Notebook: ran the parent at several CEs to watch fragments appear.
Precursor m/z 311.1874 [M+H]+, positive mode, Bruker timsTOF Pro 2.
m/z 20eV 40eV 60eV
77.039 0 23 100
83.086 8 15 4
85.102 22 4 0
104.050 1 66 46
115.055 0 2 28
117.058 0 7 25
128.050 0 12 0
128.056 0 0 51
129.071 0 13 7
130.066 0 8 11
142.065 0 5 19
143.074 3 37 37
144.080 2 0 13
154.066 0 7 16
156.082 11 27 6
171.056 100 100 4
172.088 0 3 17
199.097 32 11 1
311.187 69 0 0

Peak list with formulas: 199.097 C11H11N4+, 172.088 C10H10N3+, 117.058 C8H7N+, 104.050 C7H6N+, 85.102 C6H13+, 83.086 C6H11+, 77.039 C6H5+. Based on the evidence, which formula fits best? C18H22N4O. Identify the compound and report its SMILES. C=C(C)C(C)(C)C(=O)N1CCc2c(nnn2-c2ccccc2)C1.
